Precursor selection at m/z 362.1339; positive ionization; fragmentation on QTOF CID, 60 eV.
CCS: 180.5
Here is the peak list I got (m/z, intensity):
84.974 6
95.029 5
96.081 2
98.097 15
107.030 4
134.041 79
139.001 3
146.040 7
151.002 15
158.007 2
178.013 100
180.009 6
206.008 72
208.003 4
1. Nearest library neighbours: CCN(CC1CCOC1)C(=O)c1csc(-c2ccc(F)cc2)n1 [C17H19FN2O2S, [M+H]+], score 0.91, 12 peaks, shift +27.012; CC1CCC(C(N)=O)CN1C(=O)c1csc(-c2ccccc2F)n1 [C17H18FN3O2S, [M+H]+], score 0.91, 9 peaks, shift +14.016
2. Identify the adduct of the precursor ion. [M+H]+
3. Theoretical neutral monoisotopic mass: 361.1260
4. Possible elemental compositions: C18H20FN3O2S (+1.7 ppm), C18H15N7O2 (-5.8 ppm), C11H25FN3O5PS (+8.2 ppm), C13H18F3N7S (-8.4 ppm); 88 CHNOPSFCl formulas within 10 ppm
5. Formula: C18H20FN3O2S
6. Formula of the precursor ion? C18H21FN3O2S+
7. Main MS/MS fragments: 206.008 C10H5FNOS+, 178.013 C9H5FNS+, 98.097 C6H12N+
8. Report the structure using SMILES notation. O=C(c1csc(-c2ccc(F)cc2)n1)N1CCC(CNC(C)=O)CC1
